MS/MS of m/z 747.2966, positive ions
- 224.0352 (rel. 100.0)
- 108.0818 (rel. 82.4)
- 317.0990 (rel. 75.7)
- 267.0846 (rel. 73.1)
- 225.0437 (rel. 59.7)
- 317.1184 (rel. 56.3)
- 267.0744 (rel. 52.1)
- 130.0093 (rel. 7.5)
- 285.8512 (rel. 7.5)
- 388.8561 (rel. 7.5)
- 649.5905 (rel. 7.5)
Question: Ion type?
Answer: [2M+H]+
Question: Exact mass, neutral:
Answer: 373.1460
Question: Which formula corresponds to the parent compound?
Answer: C19H23N3O3S
Question: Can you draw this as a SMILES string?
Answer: C=CCNS(=O)(=O)c1ccc(C(=O)N2CCn3cccc3C2CC)cc1
Question: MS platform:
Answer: Bruker timsTOF Pro 2
Question: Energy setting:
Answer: 60 eV
Question: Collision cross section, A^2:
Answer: 273.2
